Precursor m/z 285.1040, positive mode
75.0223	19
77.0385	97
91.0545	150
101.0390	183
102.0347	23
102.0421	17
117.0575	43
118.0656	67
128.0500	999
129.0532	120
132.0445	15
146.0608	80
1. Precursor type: [M+H]+
2. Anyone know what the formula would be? C16H13FN2O2
3. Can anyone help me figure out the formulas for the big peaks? 128.0500 C9H6N+, 118.0656 C8H8N+, 101.0390 C8H5+, 91.0545 C7H7+, 77.0385 C6H5+
4. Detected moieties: amide; lactam; benzene ring; aryl fluoride
5. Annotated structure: O=C1CC(C(=O)Nc2ccccc2F)c2ccccc2N1
6. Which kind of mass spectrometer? Bruker timsTOF Pro 2
7. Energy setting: 60 eV
8. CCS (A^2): 164.9
